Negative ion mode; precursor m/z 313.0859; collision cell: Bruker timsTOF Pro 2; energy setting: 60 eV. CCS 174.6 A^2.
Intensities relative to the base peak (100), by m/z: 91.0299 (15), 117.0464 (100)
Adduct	[M-H]-
Neutral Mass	314.0934
Candidate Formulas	C16H14F4O2 (+0.6 ppm), C16H15ClN4O (-0.8 ppm), C12H23ClO5S (-7.3 ppm); 62 CHNOPSFCl formulas within 10 ppm
Formula	C16H15ClN4O
Smiles	CN(C)c1ccc(Cl)cc1NC(=O)c1ccc2nccn2c1
Name	N-[5-chloro-2-(dimethylamino)phenyl]imidazo[1,2-a]pyridine-6-carboxamide
